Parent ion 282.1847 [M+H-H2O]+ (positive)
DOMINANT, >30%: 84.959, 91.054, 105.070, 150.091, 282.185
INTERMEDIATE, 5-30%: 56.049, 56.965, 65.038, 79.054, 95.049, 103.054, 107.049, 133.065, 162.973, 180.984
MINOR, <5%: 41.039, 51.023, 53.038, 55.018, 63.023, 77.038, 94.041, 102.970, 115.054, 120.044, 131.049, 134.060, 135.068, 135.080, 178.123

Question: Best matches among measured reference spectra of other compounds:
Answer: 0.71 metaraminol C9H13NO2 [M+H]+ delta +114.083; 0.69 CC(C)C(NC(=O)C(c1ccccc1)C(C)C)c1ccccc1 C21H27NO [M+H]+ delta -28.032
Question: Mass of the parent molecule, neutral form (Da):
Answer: 299.1885
Question: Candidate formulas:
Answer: C19H25NO2 (-1.8 ppm), C10H27FN5O2P (-2.2 ppm), C11H27ClFN5O (-2.8 ppm), C12H22FN7O (+3.3 ppm), C12H25N7S (-4.1 ppm); 9 CHNOPSFCl formulas within 5 ppm
Question: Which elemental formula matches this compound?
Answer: C19H25NO2
Question: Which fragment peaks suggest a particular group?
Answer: 91.054 = benzyl/tropylium
Question: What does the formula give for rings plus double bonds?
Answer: 8
Question: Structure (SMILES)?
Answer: CC(CCc1ccccc1)NC(C)C(O)c1ccc(O)cc1
Question: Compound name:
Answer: Lopac-N-153
Question: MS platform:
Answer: Orbitrap ID-X, MSn scans merged into one pseudo-MS2
Question: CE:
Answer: merged NCE 20/30/40/60
